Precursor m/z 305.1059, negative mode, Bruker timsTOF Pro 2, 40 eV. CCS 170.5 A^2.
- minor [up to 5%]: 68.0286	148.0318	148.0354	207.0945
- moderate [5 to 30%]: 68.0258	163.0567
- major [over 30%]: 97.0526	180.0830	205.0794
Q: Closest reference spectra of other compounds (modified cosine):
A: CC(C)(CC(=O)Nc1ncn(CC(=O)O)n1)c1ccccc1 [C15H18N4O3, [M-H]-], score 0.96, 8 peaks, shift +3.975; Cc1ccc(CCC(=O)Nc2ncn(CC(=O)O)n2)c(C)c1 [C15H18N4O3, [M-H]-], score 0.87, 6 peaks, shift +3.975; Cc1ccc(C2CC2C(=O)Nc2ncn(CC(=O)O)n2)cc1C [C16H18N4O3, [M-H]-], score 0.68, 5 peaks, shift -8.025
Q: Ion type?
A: [M-H]-
Q: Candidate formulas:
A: C14H15FN4O3 (+1.2 ppm), C11H16F2N4O4 (-2.6 ppm), C14H18N4O2S (-6.1 ppm); 47 CHNOPSFCl formulas within 10 ppm
Q: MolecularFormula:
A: C14H15FN4O3
Q: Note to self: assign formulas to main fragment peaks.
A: 180.0830 C10H11FNO-, 163.0567 C10H8FO-, 68.0258 C2H2N3-
Q: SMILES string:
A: CC(CC(=O)Nc1ncn(CC(=O)O)n1)c1ccc(F)cc1
